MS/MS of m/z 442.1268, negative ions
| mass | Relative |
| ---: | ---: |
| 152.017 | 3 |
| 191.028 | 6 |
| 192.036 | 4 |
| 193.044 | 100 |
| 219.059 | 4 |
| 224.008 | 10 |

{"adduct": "[M-H]-", "candidate_formulas": "C22H25N3O3S2 (+0.8 ppm), C12H24ClFN9O4P (-4.7 ppm), C13H24Cl2FN9O3 (-5.1 ppm); 233 CHNOPSFCl formulas within 10 ppm", "formula": "C22H25N3O3S2", "precursor_ion": "C22H24N3O3S2-", "smiles": "C(C)(SCc1nc2sc(C)c(C)c2c(=O)[nH]1)C(=O)NC1(CO)Cc2ccccc2C1", "instrument": "Bruker timsTOF Pro 2", "collision_energy": "60 eV", "ccs": "209.3"}
